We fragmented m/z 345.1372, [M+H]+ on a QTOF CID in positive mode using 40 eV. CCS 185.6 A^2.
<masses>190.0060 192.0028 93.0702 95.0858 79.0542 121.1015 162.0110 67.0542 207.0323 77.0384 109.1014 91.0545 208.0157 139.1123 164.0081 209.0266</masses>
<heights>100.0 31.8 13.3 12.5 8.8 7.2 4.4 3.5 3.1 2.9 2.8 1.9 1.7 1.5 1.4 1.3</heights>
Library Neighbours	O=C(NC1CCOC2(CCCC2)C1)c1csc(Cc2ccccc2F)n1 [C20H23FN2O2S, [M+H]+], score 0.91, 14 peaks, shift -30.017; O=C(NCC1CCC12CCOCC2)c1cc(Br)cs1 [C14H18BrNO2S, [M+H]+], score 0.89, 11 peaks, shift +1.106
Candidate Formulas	C19H21ClN2O2 (+2.2 ppm), C18H21N2O3P (+2.7 ppm), C13H28O6S2 (-8.2 ppm), C9H16F4N8O2 (-9.6 ppm); 72 CHNOPSFCl formulas within 10 ppm
Formula	C19H21ClN2O2
Fragments	190.0060 C10H5ClNO+; 121.1015 C9H13+; 95.0858 C7H11+; 93.0702 C7H9+; 79.0542 C6H7+
Smiles	O=C(NC1CCOC2(CCCC2)C1)c1ccc(Cl)c2cccnc12
